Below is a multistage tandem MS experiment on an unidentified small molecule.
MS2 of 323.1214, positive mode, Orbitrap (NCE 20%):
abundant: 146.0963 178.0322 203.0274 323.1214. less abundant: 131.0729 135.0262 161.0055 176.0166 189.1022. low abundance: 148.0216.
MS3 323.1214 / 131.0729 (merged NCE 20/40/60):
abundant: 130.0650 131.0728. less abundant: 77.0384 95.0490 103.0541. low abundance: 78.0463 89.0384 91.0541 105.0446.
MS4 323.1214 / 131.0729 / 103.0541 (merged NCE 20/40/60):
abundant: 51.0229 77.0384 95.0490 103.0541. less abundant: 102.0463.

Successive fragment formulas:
C19H19N2OS+, minus C10H10NOS gives C9H9N+, minus CH2N gives C8H7+
Question: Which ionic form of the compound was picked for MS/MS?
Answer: [M+H]+
Question: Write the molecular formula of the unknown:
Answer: C19H18N2OS
Question: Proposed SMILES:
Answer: Cc1cc(C)c(C=NNC(=O)c2csc3ccccc23)c(C)c1
